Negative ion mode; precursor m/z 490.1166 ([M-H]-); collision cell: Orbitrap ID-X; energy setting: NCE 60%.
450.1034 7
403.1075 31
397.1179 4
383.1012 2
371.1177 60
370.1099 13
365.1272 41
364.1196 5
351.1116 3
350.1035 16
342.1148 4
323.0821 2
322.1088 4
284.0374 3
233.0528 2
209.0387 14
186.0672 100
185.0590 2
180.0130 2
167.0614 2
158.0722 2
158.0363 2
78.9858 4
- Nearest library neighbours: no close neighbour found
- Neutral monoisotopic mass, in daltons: 491.1239
- Empirical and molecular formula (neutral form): C22H20F3N5O3S
- Which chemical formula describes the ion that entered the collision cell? C22H19F3N5O3S-
- Class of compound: Quinolones and derivatives
- Translate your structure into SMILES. CS(=O)(=O)c1cccc(CNc2nc(Nc3ccc4c(c3)CCC(=O)N4)ncc2C(F)(F)F)c1
